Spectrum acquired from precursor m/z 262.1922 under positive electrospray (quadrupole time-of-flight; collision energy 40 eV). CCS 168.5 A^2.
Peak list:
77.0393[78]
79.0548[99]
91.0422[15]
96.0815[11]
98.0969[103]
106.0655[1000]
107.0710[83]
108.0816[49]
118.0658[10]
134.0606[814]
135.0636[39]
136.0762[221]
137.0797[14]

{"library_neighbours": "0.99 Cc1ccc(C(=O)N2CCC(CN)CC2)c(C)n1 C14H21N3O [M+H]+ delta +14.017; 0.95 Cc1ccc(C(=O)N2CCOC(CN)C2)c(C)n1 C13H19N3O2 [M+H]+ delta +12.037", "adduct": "[M+H]+", "neutral_mass": "261.1841", "candidate_formulas": "C12H24FN3O2 (-1.3 ppm), C15H23N3O (+3.1 ppm), C13H28NO2P (-3.2 ppm), C14H28ClNO (-3.9 ppm), C12H27N3OS (-9.8 ppm); 6 CHNOPSFCl formulas within 10 ppm", "formula": "C15H23N3O", "fragments": "136.0762 C8H10NO+, 134.0606 C8H8NO+, 106.0655 C7H8N+", "smiles": "CNCC1CCN(C(=O)c2ccc(C)nc2C)CC1"}
